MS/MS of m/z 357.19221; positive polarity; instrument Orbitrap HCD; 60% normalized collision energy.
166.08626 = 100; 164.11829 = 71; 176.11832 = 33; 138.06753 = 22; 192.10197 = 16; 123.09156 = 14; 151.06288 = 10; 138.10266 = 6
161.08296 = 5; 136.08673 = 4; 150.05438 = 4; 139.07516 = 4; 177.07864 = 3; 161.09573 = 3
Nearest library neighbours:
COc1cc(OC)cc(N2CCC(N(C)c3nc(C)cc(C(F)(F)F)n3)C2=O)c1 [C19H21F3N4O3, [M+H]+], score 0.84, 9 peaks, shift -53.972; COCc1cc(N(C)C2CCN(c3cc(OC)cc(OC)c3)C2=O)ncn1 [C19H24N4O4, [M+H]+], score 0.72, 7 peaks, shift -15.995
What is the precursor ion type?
[M+H]+
Formula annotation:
C19H24N4O3
From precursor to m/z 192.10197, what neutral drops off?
C8H11N3O
Can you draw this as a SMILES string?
COc1cc(OC)cc(N2CCC(N(C)c3nc(C)cc(C)n3)C2=O)c1
